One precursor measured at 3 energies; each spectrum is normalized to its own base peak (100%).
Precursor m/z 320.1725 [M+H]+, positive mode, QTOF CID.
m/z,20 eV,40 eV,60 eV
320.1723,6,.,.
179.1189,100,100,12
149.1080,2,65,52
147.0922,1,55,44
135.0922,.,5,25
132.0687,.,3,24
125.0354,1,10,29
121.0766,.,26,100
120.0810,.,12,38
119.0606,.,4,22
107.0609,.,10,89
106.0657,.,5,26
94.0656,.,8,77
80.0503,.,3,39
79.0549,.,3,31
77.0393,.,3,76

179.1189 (C10H15N2O+) dominates at low energy and 121.0766 (C7H9N2+) at high energy.
FRAGMENTS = 179.1189 C10H15N2O+; 149.1080 C9H13N2+; 147.0922 C9H11N2+; 135.0922 C8H11N2+; 132.0687 C8H8N2+; 125.0354 C5H5N2O2+; 121.0766 C7H9N2+; 120.0810 C8H10N+
FORMULA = C15H21N5O3
SMILES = COCCn1ncc2c1C(NC(=O)c1cn(C)c(=O)[nH]1)CCC2
